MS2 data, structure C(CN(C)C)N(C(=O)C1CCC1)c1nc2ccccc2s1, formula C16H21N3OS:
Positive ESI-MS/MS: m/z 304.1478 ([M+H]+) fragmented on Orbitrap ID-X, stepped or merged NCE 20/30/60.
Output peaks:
259.0900 999
177.0482 796
72.0807 477
304.1480 452
222.1061 423
55.0542 385
231.0591 340
55.0178 62
150.0372 41
136.0216 35
83.0491 30
70.0650 22
